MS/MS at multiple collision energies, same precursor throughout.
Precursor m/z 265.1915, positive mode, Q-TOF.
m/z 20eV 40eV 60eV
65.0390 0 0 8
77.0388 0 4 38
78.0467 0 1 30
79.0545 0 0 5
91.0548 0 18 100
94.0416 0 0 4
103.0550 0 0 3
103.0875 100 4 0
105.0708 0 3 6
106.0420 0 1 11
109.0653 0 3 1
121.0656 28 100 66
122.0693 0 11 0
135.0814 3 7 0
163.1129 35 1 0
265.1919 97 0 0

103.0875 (C4H11N2O+) rules the low-energy spectrum, and 91.0548 (C7H7+) rules the high-energy one.
Adduct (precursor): [M+H]+
Fragment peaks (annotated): 163.1129 C11H15O+, 121.0656 C8H9O+, 106.0420 C7H6O+, 103.0875 C4H11N2O+, 91.0548 C7H7+, 78.0467 C6H6+, 77.0388 C6H5+
Molecular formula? C15H24N2O2
Give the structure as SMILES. COc1cccc(CC(C)(C)NC(=O)CN(C)C)c1
Which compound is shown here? 2-(dimethylamino)-N-[1-(3-methoxyphenyl)-2-methylpropan-2-yl]acetamide
